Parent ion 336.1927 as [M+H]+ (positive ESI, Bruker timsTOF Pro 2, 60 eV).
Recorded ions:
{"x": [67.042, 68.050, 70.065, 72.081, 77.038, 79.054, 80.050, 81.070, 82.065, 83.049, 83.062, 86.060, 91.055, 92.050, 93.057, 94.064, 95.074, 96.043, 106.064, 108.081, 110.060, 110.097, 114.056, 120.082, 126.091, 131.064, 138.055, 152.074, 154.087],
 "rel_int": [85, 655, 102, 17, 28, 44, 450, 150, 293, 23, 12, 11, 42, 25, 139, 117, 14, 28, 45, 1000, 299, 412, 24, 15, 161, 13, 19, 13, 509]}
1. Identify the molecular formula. C17H25N3O4
2. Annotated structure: C(C)c1onc(CC)c1CNC(=O)C1CCC(C(=O)O)N1C1CC1
